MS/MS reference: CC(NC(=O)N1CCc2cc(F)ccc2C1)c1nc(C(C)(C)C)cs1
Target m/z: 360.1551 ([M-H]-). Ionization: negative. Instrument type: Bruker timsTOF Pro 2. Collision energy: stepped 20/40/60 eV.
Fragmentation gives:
> 30 %	140.054 [C7H10NS-],360.156 [C19H23FN3OS-]
5–30 %	124.021,125.030 [C6H7NS-],209.075 [C10H13N2OS-]
≤ 5 %	148.056,219.094 [C12H12FN2O-]
Ion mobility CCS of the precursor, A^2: 196.4
